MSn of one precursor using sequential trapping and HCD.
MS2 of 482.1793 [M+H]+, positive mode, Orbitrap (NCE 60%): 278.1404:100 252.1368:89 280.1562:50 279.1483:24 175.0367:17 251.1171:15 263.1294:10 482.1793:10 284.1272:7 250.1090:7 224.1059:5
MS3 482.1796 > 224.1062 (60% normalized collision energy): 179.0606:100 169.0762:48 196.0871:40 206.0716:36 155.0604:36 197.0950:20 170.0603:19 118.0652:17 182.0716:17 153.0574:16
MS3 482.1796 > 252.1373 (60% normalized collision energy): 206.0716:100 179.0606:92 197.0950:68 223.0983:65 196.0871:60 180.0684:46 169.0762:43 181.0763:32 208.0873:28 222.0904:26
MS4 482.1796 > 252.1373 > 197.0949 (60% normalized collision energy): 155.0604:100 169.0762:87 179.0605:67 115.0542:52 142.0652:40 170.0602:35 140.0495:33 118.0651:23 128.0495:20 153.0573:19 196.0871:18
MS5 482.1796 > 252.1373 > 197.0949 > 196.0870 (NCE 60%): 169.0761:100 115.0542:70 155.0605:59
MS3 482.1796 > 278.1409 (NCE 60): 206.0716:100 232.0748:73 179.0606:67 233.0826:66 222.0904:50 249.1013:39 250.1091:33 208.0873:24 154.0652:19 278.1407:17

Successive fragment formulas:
C25H23F3N5O2+ -(C10H9F3N4O)-> C15H14NO+
What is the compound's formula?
C25H22F3N5O2
Structure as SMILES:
CCn1cc(-c2ccc3c(c2)CCN3C(=O)Cc2cccc(OC(F)(F)F)c2)c2c(N)ncnc21
Assigned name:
RIPK1-IN-7
